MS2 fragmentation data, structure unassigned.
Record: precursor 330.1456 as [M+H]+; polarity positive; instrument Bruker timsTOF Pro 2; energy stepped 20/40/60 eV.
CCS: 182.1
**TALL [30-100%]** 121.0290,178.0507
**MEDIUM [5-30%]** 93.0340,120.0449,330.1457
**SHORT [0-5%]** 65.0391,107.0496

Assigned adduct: [M+H]+. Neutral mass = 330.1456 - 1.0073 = 329.1383 Da.
At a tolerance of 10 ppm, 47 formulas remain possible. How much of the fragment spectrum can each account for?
C10H19N9O2S +0.2 ppm, 100%
C14H20FN3O5 -1.1 ppm, 100%
C17H19N3O4 +2.3 ppm, 100%
C15H24NO5P -2.7 ppm, 100%
C17H20ClN5 -7.3 ppm, 100%
Coverage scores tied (C17H19N3O4, C17H20ClN5); formula set to C17H19N3O4 (+2.3 ppm, RDBE 10).
Main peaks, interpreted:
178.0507 C9H8NO3+, loss of C8H12N2O
121.0290 C7H5O2+, loss of C10H15N3O2
120.0449 C7H6NO+, loss of C10H14N2O3
93.0340 C6H5O+, loss of C11H15N3O3
With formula C17H19N3O4, the structure that explains the spectrum is Cc1cc(C2CCCN2C(=O)c2ccc(OCC(N)=O)cc2)no1.
